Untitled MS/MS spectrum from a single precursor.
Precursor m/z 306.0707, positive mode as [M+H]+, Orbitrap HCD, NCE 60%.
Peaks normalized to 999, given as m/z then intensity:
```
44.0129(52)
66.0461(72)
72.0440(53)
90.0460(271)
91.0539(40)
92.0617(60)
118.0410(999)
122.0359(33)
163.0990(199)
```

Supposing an [M+H]+ ion, M works out to 306.0707 - 1.0073 = 305.0634 Da.
Mass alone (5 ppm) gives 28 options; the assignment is C16H16ClNOS, error -2.3 ppm, RDBE 9.
Can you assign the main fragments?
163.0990 C10H13NO+, loss of C6H4ClS
92.0617 C7H8+, loss of C9H9ClNOS
90.0460 C7H6+, loss of C9H11ClNOS
72.0440 C3H6NO+, loss of C13H11ClS
44.0129 CH2NO+, loss of C15H15ClS
Annotated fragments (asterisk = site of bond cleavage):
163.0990 *Cc1ccc(C(=O)NCC)cc1
92.0617 *Cc1ccc(*)cc1
90.0460 *Cc1ccc(*)cc1
72.0440 *C(=O)NCC
Best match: CCNC(=O)c1ccc(CSc2ccc(Cl)cc2)cc1 [C16H16ClNOS]
